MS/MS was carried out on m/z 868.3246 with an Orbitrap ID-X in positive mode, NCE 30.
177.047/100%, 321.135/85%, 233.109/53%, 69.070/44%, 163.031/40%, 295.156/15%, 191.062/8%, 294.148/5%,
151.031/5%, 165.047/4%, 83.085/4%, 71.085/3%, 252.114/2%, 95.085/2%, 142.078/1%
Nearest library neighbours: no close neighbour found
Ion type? [M+H]+
Molecular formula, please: C45H50ClN7O7S
Which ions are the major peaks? 233.109 C15H18Cl+; 83.085 C6H11+; 69.070 C5H9+
Classification: Organoheterocyclic compounds > Diazinanes > Piperazines
Give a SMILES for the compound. CC1(C)CCC(CN2CCN(c3ccc(C(=O)NS(=O)(=O)c4ccc(NCC5CCOCC5)c([N+](=O)[O-])c4)c(Oc4cnc5[nH]ccc5c4)c3)CC2)=C(c2ccc(Cl)cc2)C1
Library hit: Venetoclax
